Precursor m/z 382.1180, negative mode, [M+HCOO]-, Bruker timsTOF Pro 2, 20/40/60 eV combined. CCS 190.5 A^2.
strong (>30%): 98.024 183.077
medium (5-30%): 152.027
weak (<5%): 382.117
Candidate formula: C16H20ClN3O3
Known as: 4-(4-chloro-2,3-dihydro-1H-indol-1-yl)-N-(2-acetamidoethyl)-4-oxobutanamide
What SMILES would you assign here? CC(=O)NCCNC(=O)CCC(=O)N1CCc2c(Cl)cccc21
